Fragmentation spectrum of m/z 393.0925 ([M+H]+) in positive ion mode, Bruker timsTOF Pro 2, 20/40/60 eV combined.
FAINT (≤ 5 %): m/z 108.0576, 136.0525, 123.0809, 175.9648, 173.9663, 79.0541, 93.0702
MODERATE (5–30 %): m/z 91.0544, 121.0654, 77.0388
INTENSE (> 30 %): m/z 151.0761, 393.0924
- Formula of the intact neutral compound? C17H21BrN4O2
- Elucidated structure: COc1cc(CN2CCC(Nc3ncc(Br)cn3)C2)cc(OC)c1
- Identify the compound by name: 5-bromo-N-{1-[(3,5-dimethoxyphenyl)methyl]pyrrolidin-3-yl}pyrimidin-2-amine
